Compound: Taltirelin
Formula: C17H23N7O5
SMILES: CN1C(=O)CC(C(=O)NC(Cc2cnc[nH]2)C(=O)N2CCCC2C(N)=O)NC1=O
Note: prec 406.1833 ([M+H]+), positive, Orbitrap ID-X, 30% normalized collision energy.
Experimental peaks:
peakList = [(70.0650, 29, "C4H8N+"), (110.0712, 23, "C5H8N3+"), (115.0865, 100, "C5H11N2O+"), (166.0612, 2, "C7H8N3O2+"), (264.1094, 89, "C11H14N5O3+"), (292.1046, 64, "C12H14N5O4+"), (406.1839, 4, "C17H24N7O5+")]
